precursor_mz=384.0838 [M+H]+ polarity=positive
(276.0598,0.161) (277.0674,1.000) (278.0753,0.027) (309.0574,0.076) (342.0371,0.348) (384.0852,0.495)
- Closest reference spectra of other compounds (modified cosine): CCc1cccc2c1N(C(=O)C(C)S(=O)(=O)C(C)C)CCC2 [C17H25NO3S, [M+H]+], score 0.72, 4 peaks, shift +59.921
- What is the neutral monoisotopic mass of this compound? 383.0762
- Identify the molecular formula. C19H17N3O2S2
- Precursor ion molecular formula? C19H18N3O2S2+
- What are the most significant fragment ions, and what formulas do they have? 342.0371 C16H12N3O2S2+, 276.0598 C16H10N3S+
- SMILES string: CC(C)S(=O)(=O)c1ccc2nccc(Nc3ccc4scnc4c3)c2c1
- Which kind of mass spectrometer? Orbitrap ID-X
- Which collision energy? NCE 20/45/60 merged
